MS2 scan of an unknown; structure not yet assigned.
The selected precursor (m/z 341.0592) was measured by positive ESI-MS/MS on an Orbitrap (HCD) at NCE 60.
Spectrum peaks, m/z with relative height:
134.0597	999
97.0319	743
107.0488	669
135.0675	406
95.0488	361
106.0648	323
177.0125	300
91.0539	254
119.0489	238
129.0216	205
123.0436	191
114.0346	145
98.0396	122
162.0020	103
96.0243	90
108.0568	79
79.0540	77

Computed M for [M+H]+: 341.0592 - 1.0073 = 340.0519
63 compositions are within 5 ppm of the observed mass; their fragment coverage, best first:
C16H10FN4O2P -1.8 ppm, 100%
C12H15F3N2O2S2 -2.3 ppm, 100%
C14H13FN2O5S -2.9 ppm, 100%
C14H13FN2O5S and C16H10FN4O2P tie on the fragments. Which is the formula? C14H13FN2O5S (-2.9 ppm, RDBE 9).
Interpreting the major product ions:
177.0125 C5H6FN2O2S+, loss of C9H8O3
135.0675 C8H9NO+, loss of C6H5FNO4S
134.0597 C8H8NO+, loss of C6H6FNO4S
107.0488 C7H7O+, loss of C7H7FN2O4S; hydroxybenzyl
106.0648 C7H8N+, loss of C7H6FNO5S
95.0488 C6H7O+, loss of C8H7FN2O4S
91.0539 C7H7+, loss of C7H7FN2O5S; benzyl/tropylium
Best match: c1(O)ccc(CC(NS(=O)(=O)c2cncc(F)c2)C(=O)O)cc1 [C14H13FN2O5S]
